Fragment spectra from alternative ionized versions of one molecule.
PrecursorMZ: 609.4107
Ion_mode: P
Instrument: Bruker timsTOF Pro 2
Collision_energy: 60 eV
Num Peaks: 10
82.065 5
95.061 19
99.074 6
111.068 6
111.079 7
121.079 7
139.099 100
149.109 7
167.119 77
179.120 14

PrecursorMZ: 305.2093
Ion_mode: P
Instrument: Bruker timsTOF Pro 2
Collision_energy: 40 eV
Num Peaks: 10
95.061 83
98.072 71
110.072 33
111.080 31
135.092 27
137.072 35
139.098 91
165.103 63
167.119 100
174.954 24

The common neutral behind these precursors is 304.2017 from 609.4107 as [2M+H]+, 304.2020 from 305.2093 as [M+H]+.
formula: C15H24N6O
fragments: from the [M+H]+ precursor, 167.119 C9H15N2O+, 165.103 C9H13N2O+, 139.098 C6H11N4+, 98.072 C4H8N3+, 95.061 C5H7N2+
smiles: CCn1nncc1CNCC1CCCOC1c1cnn(C)c1
